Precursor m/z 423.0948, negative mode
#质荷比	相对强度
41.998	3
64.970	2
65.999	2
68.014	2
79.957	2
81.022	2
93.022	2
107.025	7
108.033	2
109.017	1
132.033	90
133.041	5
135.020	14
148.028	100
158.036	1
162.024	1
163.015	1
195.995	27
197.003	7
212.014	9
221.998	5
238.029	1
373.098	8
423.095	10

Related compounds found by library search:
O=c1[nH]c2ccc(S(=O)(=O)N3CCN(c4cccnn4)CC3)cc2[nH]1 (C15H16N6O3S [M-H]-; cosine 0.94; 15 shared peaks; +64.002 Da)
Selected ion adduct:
[M-H]-
Formula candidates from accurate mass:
C19H24Cl2F2O4 (+0.2 ppm), C18H18F2N4O4S (+0.9 ppm), C13H22ClFN8OS2 (-2.3 ppm); 131 CHNOPSFCl formulas within 5 ppm
Top-ranked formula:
C18H18F2N4O4S
Identify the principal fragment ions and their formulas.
373.098 C17H17N4O4S-, 221.998 C8H4N3O3S-, 212.014 C7H6N3O3S-, 197.003 C7H5N2O3S-, 195.995 C7H4N2O3S-, 133.041 C7H5N2O-, 132.033 C7H4N2O-
Structure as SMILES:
O=c1[nH]c2ccc(S(=O)(=O)N3CCN(c4ccccc4OC(F)F)CC3)cc2[nH]1
MS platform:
Orbitrap ID-X
Collision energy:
45% (normalized)
